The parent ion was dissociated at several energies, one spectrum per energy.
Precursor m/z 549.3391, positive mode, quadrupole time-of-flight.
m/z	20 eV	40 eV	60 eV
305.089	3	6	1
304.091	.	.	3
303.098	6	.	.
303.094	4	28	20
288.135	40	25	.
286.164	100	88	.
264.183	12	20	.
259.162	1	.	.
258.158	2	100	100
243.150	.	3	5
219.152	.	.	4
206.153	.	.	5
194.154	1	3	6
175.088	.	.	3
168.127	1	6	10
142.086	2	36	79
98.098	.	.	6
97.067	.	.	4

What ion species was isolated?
[2M+Na]+
Which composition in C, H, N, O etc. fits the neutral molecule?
C13H21N5O
Predicted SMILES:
CC(C(=O)N1CCCCC1Cc1nn[nH]n1)C1CC1
Structure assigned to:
2-cyclopropyl-1-{2-[(2H-1,2,3,4-tetrazol-5-yl)methyl]piperidin-1-yl}propan-1-one
